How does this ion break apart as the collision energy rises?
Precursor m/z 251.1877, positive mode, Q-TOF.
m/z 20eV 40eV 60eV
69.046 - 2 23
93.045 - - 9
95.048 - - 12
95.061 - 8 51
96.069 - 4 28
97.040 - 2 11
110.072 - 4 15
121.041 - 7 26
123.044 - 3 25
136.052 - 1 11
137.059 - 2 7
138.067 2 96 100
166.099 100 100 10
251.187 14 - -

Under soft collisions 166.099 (C8H12N3O+) leads; under hard collisions 138.067 (C6H8N3O+) leads.
adduct	[M+H]+
formula	C13H22N4O
smiles	C1CC1N(CC)C(=O)Nc1c(C)nn(CC)c1C
name	3-cyclopropyl-3-ethyl-1-(1-ethyl-3,5-dimethyl-1H-pyrazol-4-yl)urea
